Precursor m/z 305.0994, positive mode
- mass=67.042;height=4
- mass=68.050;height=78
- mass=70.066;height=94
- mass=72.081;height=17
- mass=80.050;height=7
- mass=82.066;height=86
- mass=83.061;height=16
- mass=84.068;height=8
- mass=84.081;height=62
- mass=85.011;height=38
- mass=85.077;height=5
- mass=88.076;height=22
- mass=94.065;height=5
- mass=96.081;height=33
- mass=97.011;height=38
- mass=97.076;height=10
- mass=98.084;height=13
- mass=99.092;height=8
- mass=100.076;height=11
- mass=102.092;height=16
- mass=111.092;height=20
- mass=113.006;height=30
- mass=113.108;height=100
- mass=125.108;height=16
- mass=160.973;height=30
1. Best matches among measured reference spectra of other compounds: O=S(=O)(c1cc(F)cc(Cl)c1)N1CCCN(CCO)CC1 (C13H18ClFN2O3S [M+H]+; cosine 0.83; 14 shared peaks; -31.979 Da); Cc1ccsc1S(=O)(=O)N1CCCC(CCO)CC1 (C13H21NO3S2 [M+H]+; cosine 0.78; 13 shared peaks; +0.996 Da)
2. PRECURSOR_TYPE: [M+H]+
3. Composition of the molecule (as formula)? C12H20N2O3S2
4. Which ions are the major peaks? 113.108 C6H13N2+; 84.081 C5H10N+; 82.066 C5H8N+; 70.066 C4H8N+; 68.050 C4H6N+
5. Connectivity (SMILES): Cc1ccsc1S(=O)(=O)N1CCCN(CCO)CC1
6. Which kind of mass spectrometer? Bruker timsTOF Pro 2
7. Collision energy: 60 eV
8. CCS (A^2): 163.2
